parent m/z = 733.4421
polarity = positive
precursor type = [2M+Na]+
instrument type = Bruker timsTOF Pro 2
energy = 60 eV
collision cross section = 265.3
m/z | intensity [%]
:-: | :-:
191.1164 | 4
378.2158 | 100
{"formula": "C21H29N3O2", "fragments": "378.2158 C21H29N3NaO2+; 191.1164 C9H16N2NaO+", "smiles": "O=C(NC(Cc1ccccc1)C1CC1)N1CCCN(C(=O)C2CC2)CC1"}
